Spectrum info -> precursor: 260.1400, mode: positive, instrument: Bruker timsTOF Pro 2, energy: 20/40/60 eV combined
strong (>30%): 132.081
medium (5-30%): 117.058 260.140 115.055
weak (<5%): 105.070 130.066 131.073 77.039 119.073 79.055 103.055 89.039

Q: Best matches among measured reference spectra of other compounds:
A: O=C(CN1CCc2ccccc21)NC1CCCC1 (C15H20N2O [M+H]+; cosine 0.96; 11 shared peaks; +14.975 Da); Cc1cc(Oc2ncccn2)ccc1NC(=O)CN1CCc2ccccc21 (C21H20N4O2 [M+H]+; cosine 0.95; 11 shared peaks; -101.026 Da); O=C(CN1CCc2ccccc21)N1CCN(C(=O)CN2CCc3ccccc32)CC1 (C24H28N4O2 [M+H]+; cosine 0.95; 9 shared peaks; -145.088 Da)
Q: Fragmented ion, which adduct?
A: [M+H]+
Q: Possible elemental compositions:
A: C14H17N3O2 (+2.5 ppm), C12H22NO3P (-3.9 ppm), C9H17F4N3O (+7.5 ppm); 12 CHNOPSFCl formulas within 10 ppm
Q: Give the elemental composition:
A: C14H17N3O2
Q: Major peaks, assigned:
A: 132.081 C9H10N+, 130.066 C9H8N+, 117.058 C8H7N+, 115.055 C9H7+, 105.070 C8H9+
Q: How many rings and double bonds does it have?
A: 8
Q: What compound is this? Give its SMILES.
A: O=C1CN(C(=O)CN2CCc3ccccc32)CCN1
Q: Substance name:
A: 4-[2-(2,3-dihydro-1H-indol-1-yl)acetyl]piperazin-2-one
